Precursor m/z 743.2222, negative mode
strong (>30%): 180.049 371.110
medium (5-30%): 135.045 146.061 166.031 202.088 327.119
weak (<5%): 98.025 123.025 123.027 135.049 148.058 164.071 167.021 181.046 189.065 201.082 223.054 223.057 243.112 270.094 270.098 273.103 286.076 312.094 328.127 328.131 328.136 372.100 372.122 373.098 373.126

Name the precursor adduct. [2M-H]-. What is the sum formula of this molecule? C19H20N2O4S. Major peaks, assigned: 202.088 C12H12NO2-, 180.049 C9H10NOS-, 146.061 C9H8NO-. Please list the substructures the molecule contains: carboxylic acid, amide, lactam, benzene ring, thiophene. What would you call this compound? 4-(2-{[1-methyl-5-oxo-2-(thiophen-2-yl)pyrrolidin-3-yl]formamido}ethyl)benzoic acid. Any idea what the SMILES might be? CN1C(=O)CC(C(=O)NCCc2ccc(C(=O)O)cc2)C1c1cccs1. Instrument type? Bruker timsTOF Pro 2. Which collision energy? 60 eV. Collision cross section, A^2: 258.2.
